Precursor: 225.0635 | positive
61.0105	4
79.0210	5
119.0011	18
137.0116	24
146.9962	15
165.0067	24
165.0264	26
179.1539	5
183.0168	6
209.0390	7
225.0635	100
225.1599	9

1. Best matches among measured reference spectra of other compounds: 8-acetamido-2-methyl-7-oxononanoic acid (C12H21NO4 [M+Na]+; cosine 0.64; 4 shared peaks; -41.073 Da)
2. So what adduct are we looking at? [M+Na]+
3. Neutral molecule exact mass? 202.0742
4. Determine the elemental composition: C11H10N2O2
5. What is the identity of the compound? 5-methyl-1-phenyl-1H-pyrazole-3-carboxylic acid
6. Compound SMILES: Cc1cc(C(=O)O)nn1-c1ccccc1
7. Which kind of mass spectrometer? Orbitrap ID-X, MSn scans merged into one pseudo-MS2
8. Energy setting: merged NCE 15/20/40/60
